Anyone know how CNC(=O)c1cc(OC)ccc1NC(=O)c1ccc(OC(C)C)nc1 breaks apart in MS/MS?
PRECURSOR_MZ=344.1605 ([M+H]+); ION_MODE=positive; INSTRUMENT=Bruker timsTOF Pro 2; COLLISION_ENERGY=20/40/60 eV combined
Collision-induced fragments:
x=94.0294 y=6; x=120.0449 y=9; x=122.0242 y=27; x=122.0606 y=5; x=150.0555 y=11; x=176.0349 y=28; x=182.0480 y=4; x=210.0431 y=3; x=225.0666 y=3; x=228.0550 y=5; x=244.0612 y=6; x=256.0486 y=3; x=271.0723 y=100; x=313.1194 y=14
